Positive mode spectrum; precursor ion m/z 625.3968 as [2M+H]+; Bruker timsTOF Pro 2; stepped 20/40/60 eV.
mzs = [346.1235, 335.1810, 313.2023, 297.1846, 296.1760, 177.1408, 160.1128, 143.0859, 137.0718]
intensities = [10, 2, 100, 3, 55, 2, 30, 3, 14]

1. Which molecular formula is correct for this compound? C18H24N4O
2. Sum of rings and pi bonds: 9
3. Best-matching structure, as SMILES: C(N)Cc1ccc2c(c1)CCCN2C(=O)c1cc(C(C)C)[nH]n1
